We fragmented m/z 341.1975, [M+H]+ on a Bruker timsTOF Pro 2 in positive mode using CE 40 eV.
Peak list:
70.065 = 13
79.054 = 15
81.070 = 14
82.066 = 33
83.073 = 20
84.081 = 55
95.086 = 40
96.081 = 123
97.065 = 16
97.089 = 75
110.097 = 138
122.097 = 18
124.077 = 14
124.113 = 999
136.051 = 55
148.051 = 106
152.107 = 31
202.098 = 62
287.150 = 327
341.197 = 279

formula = C19H24N4O2
smiles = c1cc(OCC2CC2)ncc1-c1noc(C23CCCN(CCC2)C3)n1
